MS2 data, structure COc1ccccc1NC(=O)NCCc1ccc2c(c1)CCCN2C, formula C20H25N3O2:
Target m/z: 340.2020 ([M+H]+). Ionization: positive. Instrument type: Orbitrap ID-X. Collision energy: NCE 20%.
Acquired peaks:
(98.0961,3) | (124.0753,11) C7H10NO+ | (173.1200,4) C12H15N+ | (174.1274,90) C12H16N+ | (217.1335,100) C13H17N2O+ | (231.1493,8) | (340.2019,43) C20H26N3O2+
